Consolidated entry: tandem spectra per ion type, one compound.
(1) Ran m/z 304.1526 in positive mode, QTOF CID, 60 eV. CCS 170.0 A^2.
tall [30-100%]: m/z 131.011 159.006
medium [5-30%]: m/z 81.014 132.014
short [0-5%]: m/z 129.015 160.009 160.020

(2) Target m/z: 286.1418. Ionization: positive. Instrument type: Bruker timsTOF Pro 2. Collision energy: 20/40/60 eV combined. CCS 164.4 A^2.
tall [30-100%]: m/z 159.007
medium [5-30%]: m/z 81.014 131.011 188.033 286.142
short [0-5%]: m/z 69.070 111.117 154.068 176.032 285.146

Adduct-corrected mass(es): 303.1453 from 304.1526 as [M+H]+; 303.1451 from 286.1418 as [M+H-H2O]+.
Write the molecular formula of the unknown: C15H20F3NO2
Peak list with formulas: from the [M+H-H2O]+ precursor, 188.033 C8H5F3NO+, 159.007 C7H2F3O+, 131.011 C6H2F3+, 69.070 C5H9+
Structure, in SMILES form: CC(C)CC(CCO)CNC(=O)c1cc(F)c(F)c(F)c1
